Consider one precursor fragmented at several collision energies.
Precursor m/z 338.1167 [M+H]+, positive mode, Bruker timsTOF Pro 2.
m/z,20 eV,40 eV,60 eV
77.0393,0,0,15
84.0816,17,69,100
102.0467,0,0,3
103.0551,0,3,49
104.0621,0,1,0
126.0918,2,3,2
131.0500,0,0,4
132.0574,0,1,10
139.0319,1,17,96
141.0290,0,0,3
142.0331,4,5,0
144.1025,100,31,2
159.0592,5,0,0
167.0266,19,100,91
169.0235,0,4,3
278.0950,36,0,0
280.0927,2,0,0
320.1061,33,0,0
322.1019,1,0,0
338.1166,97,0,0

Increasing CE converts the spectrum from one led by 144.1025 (C7H14NO2+) to one led by 84.0816 (C5H10N+).
{"fragments": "320.1061 C17H19ClNO3+; 278.0950 C15H17ClNO2+; 167.0266 C9H8ClO+; 144.1025 C7H14NO2+; 139.0319 C8H8Cl+; 103.0551 C8H7+; 84.0816 C5H10N+; 77.0393 C6H5+", "formula": "C17H20ClNO4", "smiles": "O=C(O)CC1CCCCN1C(=O)Cc1cc(Cl)cc2c1OCC2"}
